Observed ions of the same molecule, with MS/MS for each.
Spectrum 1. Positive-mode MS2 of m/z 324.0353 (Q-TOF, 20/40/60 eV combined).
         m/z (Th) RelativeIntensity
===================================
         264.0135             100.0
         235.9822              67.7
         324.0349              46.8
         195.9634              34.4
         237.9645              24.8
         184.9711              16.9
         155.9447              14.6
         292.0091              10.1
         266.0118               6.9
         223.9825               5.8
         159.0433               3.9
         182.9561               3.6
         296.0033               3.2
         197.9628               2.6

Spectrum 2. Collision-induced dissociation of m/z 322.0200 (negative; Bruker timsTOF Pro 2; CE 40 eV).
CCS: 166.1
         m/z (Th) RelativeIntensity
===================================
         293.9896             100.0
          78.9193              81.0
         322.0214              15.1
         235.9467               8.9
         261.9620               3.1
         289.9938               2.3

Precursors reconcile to 323.0280 from 324.0353 as [M+H]+, 323.0273 from 322.0200 as [M-H]-.
So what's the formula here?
C13H14BrN3O2
Fragment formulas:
from the [M-H]- precursor, 293.9896 C11H9BrN3O2-; 261.9620 C10H5BrN3O-; 235.9467 C8H3BrN3O-; 78.9193 Br-
What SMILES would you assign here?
COC1(C(=O)Nc2cnc3c(Br)cccn23)CCC1
